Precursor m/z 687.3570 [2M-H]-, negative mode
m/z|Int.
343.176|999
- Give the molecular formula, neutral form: C16H23F3N4O
- What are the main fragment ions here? 343.176 C16H22F3N4O-
- Instrument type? Bruker timsTOF Pro 2
- Which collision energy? 20 eV
- Collision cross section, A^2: 248.7
